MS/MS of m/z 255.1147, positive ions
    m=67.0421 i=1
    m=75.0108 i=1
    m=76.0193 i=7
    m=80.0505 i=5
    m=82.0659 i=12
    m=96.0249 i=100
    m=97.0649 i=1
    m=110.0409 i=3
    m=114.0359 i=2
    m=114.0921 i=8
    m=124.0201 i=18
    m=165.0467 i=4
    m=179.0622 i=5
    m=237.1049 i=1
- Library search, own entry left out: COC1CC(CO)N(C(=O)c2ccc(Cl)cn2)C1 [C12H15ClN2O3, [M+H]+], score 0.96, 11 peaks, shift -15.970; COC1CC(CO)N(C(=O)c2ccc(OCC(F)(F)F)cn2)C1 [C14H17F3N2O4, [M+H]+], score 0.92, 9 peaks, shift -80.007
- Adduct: [M+H]+
- Assigned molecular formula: C12H15FN2O3
- Which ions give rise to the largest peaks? 124.0201 C6H3FNO+, 96.0249 C5H3FN+, 82.0659 C5H8N+
- What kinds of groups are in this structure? amide, alcohol, methoxy, pyridine, pyrrolidine, aryl fluoride
- Any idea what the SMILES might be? C1(OC)CC(CO)N(C(=O)c2ccc(F)cn2)C1
- Library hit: [(2S,4S)-1-(5-fluoropyridine-2-carbonyl)-4-methoxypyrrolidin-2-yl]methanol
- Which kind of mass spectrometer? Bruker timsTOF Pro 2
- Collision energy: 40 eV
